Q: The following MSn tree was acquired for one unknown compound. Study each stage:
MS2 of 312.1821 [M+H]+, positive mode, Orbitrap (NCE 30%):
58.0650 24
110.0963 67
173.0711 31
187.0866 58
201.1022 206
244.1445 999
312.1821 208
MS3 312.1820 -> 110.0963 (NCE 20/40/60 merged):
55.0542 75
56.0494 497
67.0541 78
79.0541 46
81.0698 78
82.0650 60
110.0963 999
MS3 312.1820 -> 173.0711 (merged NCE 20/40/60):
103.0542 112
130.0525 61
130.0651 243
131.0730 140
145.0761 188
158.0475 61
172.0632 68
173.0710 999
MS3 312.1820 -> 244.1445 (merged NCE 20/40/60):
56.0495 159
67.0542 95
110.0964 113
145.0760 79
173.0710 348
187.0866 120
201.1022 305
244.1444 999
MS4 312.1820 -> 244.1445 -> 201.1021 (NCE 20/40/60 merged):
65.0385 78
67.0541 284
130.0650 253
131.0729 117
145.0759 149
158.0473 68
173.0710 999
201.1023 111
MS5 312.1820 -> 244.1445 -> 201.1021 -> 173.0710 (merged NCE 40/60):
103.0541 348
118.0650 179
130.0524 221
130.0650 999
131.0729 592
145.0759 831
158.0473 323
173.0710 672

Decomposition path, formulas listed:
C17H22N5O+ -(C10H10N4O)-> C7H12N+
C17H22N5O+ -(C7H13N3)-> C10H9N2O+
C17H22N5O+ -(C3H4N2)-> C14H18N3O+ -(C2H5N)-> C12H13N2O+ -(C2H4)-> C10H9N2O+
FORMULA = C17H21N5O
SMILES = C(Cn1cccn1)N1CCC(n2c(=O)[nH]c3ccccc32)CC1
